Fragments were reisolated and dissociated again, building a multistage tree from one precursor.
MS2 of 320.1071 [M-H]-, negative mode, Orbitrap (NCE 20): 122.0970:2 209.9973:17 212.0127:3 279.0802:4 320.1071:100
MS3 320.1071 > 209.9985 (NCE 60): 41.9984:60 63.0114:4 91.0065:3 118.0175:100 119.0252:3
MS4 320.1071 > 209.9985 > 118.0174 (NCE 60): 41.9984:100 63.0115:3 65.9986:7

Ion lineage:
C15H18N3O3S- -(C8H14)-> C7H4N3O3S- -(CH2NO2S)-> C6H2N2O-
1. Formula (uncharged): C15H19N3O3S
2. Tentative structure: Cc1noc2ncc(S(=O)(=O)NCCC3=CCCCC3)cc12
